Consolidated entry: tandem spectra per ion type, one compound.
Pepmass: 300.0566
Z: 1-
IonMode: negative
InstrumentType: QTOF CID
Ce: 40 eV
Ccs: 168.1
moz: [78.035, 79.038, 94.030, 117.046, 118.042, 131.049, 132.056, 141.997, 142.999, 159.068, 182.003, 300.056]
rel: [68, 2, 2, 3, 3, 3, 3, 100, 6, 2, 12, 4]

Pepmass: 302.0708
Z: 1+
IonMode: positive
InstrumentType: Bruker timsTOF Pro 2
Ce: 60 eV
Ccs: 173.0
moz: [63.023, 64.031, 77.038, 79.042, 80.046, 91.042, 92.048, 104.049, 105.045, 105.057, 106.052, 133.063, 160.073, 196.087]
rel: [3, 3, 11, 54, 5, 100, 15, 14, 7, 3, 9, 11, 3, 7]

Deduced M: 301.0639 from 300.0566 as [M-H]-; 301.0635 from 302.0708 as [M+H]+.
Formula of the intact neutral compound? C13H11N5O2S. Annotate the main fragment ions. from the [M+H]+ precursor, 79.042 C5H5N+; 77.038 C6H5+. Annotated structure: c1cccc(-n2cnc(NS(=O)(=O)c3cccnc3)n2)c1.
